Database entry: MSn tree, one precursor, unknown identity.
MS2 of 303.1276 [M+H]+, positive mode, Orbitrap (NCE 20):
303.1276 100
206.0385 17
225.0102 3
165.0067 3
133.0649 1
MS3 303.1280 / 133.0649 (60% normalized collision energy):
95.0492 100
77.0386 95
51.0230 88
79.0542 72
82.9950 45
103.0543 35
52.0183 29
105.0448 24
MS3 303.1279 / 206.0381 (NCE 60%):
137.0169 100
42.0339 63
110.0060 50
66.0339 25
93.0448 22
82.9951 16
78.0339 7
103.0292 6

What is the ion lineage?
C15H19N4OS+, minus C6H11N gives C9H8N3OS+
formula: C15H18N4OS
smiles: Cc1nc(N)c2c(C)c(C(=O)N3CCCC4CC43)sc2n1
